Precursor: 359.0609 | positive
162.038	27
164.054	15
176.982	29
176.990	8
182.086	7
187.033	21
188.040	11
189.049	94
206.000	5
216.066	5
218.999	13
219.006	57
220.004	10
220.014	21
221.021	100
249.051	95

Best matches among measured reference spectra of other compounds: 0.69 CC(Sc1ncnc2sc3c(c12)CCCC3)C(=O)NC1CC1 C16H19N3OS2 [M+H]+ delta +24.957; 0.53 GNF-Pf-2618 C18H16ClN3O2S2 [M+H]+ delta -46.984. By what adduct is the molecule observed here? [M+Na]+. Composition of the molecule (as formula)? C14H16N4O2S2. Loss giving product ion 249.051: C2H3N2NaO2. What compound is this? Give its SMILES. CC(Sc1ncnc2sc3c(c12)CCCC3)C(=O)NC(N)=O. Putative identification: (2-{8-thia-4,6-diazatricyclo[7.4.0.0,2,7]trideca-1(9),2,4,6-tetraen-3-ylsulfanyl}propanoyl)urea. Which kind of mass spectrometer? Bruker timsTOF Pro 2. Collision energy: 60 eV. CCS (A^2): 191.4.
